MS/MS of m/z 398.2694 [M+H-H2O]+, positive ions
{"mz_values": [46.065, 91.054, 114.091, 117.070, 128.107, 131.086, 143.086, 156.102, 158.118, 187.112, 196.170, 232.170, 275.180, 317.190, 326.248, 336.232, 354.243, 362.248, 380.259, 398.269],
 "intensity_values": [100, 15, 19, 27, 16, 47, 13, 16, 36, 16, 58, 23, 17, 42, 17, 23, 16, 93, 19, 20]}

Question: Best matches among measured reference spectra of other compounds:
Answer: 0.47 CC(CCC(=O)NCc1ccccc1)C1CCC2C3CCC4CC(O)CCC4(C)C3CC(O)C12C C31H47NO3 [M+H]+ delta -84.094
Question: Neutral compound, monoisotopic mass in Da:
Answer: 415.2723
Question: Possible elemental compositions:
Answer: C25H37NO4 (+1.0 ppm), C23H39F2NOS (+1.6 ppm), C15H35F2N7O4 (+2.0 ppm), C20H38ClN5O2 (+3.1 ppm); 19 CHNOPSFCl formulas within 5 ppm
Question: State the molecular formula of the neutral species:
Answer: C25H37NO4
Question: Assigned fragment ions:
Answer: 362.248 C25H32NO+, 336.232 C23H30NO+, 317.190 C23H25O+, 232.170 C15H22NO+, 196.170 C12H22NO+, 131.086 C10H11+, 117.070 C9H9+, 46.065 C2H8N+
Question: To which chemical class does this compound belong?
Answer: Fatty Acyls / Eicosanoids
Question: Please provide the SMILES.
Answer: CCNC(=O)CCCC=CCC1C(O)CC(O)C1C=CC(O)CCc1ccccc1
Question: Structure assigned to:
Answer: Bimatoprost
Question: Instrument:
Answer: Orbitrap ID-X
Question: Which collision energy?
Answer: NCE 15
